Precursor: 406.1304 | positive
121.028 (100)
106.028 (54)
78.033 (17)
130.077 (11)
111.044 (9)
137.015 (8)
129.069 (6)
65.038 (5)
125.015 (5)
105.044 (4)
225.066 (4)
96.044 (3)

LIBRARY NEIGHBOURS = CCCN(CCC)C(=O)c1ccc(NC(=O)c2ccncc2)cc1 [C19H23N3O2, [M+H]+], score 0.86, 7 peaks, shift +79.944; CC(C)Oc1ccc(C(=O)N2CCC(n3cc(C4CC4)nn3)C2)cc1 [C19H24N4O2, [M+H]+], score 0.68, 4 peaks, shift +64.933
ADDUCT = [M+H]+
CANDIDATE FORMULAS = C18H20ClF4N3O (+0.1 ppm), C15H30Cl2NO5P (-1.8 ppm), C15H21ClF5N3O2 (-2.8 ppm), C23H20ClN3O2 (-3.2 ppm); 76 CHNOPSFCl formulas within 5 ppm
FORMULA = C23H20ClN3O2
SMILES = O=C(NCC1(c2ccc(Cl)cc2)CC1)c1ccc(NC(=O)c2ccncc2)cc1
INSTRUMENT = Orbitrap ID-X
COLLISION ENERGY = NCE 60
